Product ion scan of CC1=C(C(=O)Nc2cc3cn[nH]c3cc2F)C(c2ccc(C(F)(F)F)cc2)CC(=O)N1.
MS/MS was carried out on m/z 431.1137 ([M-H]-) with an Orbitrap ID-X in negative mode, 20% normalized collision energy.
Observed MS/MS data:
mz:431.1125; int:38; ion:C21H15F4N4O2- / mz:411.1059; int:100; ion:C21H14F3N4O2- / mz:368.0999; int:4; ion:C20H13F3N3O- / mz:265.0718; int:20 / mz:264.0630; int:5 / mz:254.0790; int:3 / mz:176.0248; int:3
